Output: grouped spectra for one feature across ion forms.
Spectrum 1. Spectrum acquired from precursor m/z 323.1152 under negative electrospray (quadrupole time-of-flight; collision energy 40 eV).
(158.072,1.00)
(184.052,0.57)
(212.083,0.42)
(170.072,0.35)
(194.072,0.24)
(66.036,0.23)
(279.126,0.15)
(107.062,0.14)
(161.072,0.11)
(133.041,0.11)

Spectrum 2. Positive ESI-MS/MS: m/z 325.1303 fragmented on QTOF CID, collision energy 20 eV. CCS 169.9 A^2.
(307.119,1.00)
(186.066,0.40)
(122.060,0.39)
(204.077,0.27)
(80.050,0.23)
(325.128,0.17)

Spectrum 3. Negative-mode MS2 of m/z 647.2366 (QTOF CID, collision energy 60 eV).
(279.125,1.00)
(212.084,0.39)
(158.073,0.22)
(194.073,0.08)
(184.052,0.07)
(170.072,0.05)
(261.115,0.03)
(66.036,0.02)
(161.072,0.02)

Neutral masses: 324.1225 from 323.1152 as [M-H]-; 324.1230 from 325.1303 as [M+H]+; 324.1219 from 647.2366 as [2M-H]-.
Q: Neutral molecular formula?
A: C17H16N4O3
Q: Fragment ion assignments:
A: from the [2M-H]- precursor, 279.125 C16H15N4O-, 212.084 C12H10N3O-, 194.073 C12H8N3-, 184.052 C10H6N3O-, 158.073 C9H8N3-
Q: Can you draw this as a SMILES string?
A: O=C(CCn1cccc1)Nc1cccc(-n2ccc(C(=O)O)n2)c1
